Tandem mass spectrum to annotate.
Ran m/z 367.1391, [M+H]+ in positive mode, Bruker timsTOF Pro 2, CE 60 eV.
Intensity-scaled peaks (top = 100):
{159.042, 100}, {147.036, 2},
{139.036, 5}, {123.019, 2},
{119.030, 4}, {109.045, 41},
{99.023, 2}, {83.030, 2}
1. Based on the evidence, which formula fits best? C17H17F3N4O2
2. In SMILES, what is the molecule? O=C(NC1CCN(Cc2ccc(C(F)(F)F)cc2)C1)c1ccc(=O)[nH]n1
3. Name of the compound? 6-oxo-N-(1-{[4-(trifluoromethyl)phenyl]methyl}pyrrolidin-3-yl)-1,6-dihydropyridazine-3-carboxamide
